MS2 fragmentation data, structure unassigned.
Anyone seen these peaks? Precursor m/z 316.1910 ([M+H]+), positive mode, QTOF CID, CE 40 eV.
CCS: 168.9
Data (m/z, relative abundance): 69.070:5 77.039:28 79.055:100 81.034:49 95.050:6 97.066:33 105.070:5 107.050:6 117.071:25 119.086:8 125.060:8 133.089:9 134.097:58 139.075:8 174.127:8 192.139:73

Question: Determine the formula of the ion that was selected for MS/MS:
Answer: C19H26NO3+
Question: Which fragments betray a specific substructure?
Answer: 77.039 = phenyl
Question: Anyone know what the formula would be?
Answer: C19H25NO3
Question: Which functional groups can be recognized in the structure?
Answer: amide, benzene ring, morpholine
Question: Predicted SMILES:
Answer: Cc1ccccc1C1CN(C(=O)C2CC3CCC2O3)C(C)CO1
